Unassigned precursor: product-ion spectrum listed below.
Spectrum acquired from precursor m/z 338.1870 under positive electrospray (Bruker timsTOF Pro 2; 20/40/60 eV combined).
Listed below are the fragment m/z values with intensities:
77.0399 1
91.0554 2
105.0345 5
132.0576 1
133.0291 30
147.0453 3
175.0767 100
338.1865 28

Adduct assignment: [M+H]+. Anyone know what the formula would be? C20H23N3O2. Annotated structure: CC1(C)COc2c(C(=O)N3CCC(c4ccncn4)CC3)cccc21.
